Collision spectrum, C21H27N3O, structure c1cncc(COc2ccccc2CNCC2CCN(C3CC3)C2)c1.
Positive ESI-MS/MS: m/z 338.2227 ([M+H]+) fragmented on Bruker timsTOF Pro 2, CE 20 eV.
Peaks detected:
92.050:4[C6H6N+] 112.112:100[C7H14N+] 124.113:21[C8H14N+] 139.123:3[C8H15N2+] 198.092:95[C13H12NO+] 227.118:40[C14H15N2O+] 267.149:12[C17H19N2O+] 279.150:5[C18H19N2O+] 338.223:50[C21H28N3O+]
CCS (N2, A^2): 176.5
